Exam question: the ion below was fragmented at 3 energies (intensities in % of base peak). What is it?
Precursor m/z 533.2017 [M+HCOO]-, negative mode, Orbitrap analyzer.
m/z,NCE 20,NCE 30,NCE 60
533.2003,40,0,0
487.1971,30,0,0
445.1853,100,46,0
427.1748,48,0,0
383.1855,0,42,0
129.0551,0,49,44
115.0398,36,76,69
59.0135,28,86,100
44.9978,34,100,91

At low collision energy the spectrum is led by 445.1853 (C24H29O8-); at high energy, 59.0135 (C2H3O2-) takes over.
{"formula": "C26H32O9", "np_class": "Terpenoids > Triterpenoids > Limonoids", "smiles": "CC1(C)OC(=O)CC(O)C2(C)C1CC(=O)C1(C)C2C(O)CC2(C)C(c3ccoc3)OC(=O)C3OC321"}
